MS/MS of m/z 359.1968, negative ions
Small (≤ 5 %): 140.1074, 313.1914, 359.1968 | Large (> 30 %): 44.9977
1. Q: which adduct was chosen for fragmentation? [M+HCOO]-
2. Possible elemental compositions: C16H30ClF3 (-0.7 ppm), C9H24F2N8O2 (-1.4 ppm), C14H26F4N2O (+1.5 ppm), C19H26N2O2 (-2.6 ppm), C11H28ClFN6O (-3.6 ppm); 9 CHNOPSFCl formulas within 5 ppm
3. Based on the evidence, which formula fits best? C19H26N2O2
4. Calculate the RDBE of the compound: 8
5. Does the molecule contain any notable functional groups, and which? amide, lactam, benzene ring
6. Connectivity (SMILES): O=C(CC1CCCCC1)NCC1CC(=O)N(c2ccccc2)C1
7. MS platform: Orbitrap ID-X
8. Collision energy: stepped or merged NCE 15/20/60
